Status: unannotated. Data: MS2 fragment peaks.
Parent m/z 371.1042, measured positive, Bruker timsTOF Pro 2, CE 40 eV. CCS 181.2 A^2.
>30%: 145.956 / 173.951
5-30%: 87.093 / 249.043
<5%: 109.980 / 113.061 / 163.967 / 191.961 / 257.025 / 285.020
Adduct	[M+H]+
Formula	C16H20Cl2N4O2
Smiles	O=C(c1ncc(Cl)cc1Cl)N1CCCC(C(=O)N2CCNCC2)C1
